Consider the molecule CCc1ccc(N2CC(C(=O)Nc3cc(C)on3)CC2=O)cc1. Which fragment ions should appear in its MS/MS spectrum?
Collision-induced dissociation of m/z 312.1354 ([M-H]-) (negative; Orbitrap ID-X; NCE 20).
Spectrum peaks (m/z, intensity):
m/e | INTENSITY
:-: | :-:
82.0293 | 5
96.0085 | 3
97.0401 | 49
137.0349 | 12
179.0453 | 100
202.0864 | 11
270.1239 | 3
312.1345 | 51
